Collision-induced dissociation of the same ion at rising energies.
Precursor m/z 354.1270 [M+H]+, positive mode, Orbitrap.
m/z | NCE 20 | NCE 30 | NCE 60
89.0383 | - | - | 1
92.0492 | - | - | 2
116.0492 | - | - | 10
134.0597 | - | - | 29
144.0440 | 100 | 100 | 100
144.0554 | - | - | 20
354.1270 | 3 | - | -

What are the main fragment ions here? 144.0440 C9H6NO+
Molecular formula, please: C19H19N3O2S
Output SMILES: O=C(Cc1ccsc1)NC1CCN(C(=O)c2ccc3cc[nH]c3c2)C1
